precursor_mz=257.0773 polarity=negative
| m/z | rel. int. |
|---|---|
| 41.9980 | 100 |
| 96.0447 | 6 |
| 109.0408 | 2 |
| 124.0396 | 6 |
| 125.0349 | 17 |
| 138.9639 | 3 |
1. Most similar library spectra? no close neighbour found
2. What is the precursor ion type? [M-H]-
3. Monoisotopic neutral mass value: 258.0852
4. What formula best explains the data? C10H14N2O6
5. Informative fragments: 41.9980 = cyanate
6. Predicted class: Pyrimidine nucleosides
7. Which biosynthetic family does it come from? Carbohydrates > Nucleosides > Pyrimidine nucleos(t)ides
8. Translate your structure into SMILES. c1(=O)[nH]c(=O)n(C2OC(CO)C(O)C2O)cc1C
9. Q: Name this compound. 5-Methyluridine
10. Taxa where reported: Ctenodiscus crispatus
11. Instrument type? Orbitrap ID-X
12. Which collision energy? NCE 60%
